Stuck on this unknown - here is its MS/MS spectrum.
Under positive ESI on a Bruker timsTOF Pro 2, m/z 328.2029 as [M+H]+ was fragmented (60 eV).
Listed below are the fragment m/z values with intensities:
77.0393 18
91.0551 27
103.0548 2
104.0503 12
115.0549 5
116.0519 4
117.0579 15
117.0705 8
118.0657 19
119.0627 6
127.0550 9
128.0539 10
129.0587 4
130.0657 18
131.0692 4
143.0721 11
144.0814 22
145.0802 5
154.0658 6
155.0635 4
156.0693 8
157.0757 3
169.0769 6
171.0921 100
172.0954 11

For [M+H]+ the neutral molecule weighs 328.2029 - 1.0073 = 327.1956.
27 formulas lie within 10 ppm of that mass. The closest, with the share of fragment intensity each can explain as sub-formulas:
C19H25N3O2 +2.9 ppm, 83%
C9H23F2N9O2 +4.1 ppm, 53%
C12H22FN9O +7.6 ppm, 52%
Fragment-based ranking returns C19H25N3O2; error = +2.9 ppm, RDBE = 9.
Fragment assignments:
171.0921 C11H11N2+, loss of C8H15NO2
156.0693 C10H8N2+, loss of C9H18NO2
118.0657 C8H8N+, loss of C11H18N2O2
117.0579 C8H7N+, loss of C11H19N2O2
104.0503 C7H6N+, loss of C12H20N2O2
91.0551 C7H7+, loss of C12H19N3O2
77.0393 C6H5+, loss of C13H21N3O2; phenyl
Annotated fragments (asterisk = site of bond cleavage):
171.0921 *CCc1ccn(-c2ccccc2)n1
156.0693 *Cc1ccn(-c2ccccc2)n1
77.0393 *c1ccccc1
Structure: O=C(COC1CCCCC1)NCCc1ccn(-c2ccccc2)n1 (C19H25N3O2).
